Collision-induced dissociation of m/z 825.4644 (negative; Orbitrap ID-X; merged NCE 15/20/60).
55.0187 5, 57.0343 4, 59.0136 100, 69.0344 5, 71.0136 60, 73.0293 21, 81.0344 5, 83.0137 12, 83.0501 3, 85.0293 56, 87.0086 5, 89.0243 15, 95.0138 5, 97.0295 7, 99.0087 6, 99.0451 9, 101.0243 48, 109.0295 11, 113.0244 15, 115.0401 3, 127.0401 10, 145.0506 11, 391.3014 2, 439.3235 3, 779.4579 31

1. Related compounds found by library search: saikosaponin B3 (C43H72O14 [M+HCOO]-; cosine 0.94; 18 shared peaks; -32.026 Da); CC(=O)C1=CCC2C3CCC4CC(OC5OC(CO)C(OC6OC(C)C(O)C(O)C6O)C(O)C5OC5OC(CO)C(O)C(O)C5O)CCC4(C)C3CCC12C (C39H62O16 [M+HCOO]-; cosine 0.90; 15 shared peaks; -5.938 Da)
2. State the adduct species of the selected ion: [M+HCOO]-
3. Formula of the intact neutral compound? C42H68O13
4. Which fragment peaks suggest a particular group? 113.0244 = hexuronic-acid or hexose ring fragment, 59.0136 = acetate or sugar cross-ring ion
5. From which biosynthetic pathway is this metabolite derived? Terpenoids > Triterpenoids > Oleanane triterpenoids
6. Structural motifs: alcohol; glycoside
7. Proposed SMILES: CC1OC(OC2CCC3(C)C(CCC4(C)C3C=CC3=C5CC(C)(C)CCC5(CO)C(O)CC34C)C2(C)CO)C(O)C(OC2OC(CO)C(O)C(O)C2O)C1O
8. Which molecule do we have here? saikosaponin B
